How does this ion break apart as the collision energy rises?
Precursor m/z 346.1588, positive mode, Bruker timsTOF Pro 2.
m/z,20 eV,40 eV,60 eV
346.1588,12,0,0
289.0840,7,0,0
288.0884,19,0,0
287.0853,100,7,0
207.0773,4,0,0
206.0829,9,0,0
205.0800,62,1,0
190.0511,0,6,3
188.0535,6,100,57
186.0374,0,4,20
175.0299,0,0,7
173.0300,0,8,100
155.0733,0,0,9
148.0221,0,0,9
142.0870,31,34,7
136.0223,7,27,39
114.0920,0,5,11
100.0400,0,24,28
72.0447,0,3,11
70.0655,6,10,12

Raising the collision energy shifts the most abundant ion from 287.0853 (C15H15N2O2S+) to 173.0300 (C10H7NS+).
Adduct	[M+H]+
Fragments	287.0853 C15H15N2O2S+; 205.0800 C11H13N2S+; 188.0535 C11H10NS+; 186.0374 C11H8NS+; 173.0300 C10H7NS+; 142.0870 C7H12NO2+; 136.0223 C7H6NS+; 114.0920 C6H12NO+
Formula	C18H23N3O2S
Smiles	CCCNC(=O)CCC(=O)N1CCCC1c1nc2ccccc2s1
